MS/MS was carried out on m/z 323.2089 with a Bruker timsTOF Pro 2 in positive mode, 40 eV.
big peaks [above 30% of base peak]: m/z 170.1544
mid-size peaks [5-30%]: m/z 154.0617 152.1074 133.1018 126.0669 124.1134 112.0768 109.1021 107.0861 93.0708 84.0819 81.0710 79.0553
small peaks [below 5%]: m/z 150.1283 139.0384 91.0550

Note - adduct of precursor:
[M+H]+
Which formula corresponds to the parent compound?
C16H26N4O3
Fragment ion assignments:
170.1544 C10H20NO+, 154.0617 C6H8N3O2+, 109.1021 C8H13+, 84.0819 C5H10N+, 81.0710 C6H9+
How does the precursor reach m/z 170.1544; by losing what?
C6H7N3O2
Do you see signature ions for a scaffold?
84.0819 = tetrahydropyridinium (piperidine type)
Annotated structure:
COc1nn(C)cc1NC(=O)N1CCCC(C2CCOCC2)C1
